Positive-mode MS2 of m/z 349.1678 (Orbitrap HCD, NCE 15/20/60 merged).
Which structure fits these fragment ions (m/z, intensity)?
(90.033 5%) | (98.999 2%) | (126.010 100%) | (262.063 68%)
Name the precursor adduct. [M+H]+
Which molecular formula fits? C19H25ClN2O2
Output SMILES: CCCCCNCc1ccc(OCc2ccc(Cl)nc2)c(OC)c1
